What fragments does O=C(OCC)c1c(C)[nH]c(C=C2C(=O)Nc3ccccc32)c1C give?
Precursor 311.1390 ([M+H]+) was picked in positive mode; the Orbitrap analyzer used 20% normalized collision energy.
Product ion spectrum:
265.0976 999
238.1105 267
239.1183 134
311.1391 122
282.1005 27
